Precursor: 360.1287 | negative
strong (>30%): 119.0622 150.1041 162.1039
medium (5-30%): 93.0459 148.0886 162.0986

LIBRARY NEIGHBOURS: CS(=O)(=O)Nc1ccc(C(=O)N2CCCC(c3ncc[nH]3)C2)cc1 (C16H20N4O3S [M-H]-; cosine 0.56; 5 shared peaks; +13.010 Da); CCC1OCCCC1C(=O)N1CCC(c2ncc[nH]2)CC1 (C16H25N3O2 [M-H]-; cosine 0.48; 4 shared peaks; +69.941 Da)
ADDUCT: [M+HCOO]-
CANDIDATE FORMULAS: C13H16F3N5O (-0.6 ppm), C15H20ClF2N3 (-2.8 ppm), C10H23ClFN5OS (+2.9 ppm), C8H19F2N7O2S (+5.1 ppm); 37 CHNOPSFCl formulas within 10 ppm
FORMULA: C13H16F3N5O
FRAGMENTS: 162.1039 C9H12N3-, 150.1041 C8H12N3-, 148.0886 C8H10N3-, 93.0459 C5H5N2-
SMILES: FC(F)(F)Cc1noc(CN2CCC(c3ncc[nH]3)CC2)n1
INSTRUMENT: Bruker timsTOF Pro 2
COLLISION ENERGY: 60 eV
CCS: 194.8
